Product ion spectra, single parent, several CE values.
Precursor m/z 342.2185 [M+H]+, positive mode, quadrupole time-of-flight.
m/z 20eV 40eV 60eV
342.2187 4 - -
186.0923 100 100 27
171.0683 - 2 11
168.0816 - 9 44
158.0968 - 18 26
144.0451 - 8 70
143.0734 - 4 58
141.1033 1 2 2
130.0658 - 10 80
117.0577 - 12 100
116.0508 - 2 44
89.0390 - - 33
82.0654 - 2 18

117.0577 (C8H7N+) becomes the base peak at high energy, while 186.0923 (C12H12NO+) holds that role at low energy.
fragments: 186.0923 C12H12NO+, 171.0683 C11H9NO+, 168.0816 C12H10N+, 158.0968 C11H12N+, 144.0451 C9H6NO+, 143.0734 C10H9N+, 130.0658 C9H8N+, 117.0577 C8H7N+
formula: C20H27N3O2
smiles: CCCn1c(C(=O)N(C)CC2CCN(C(C)=O)C2)cc2ccccc21
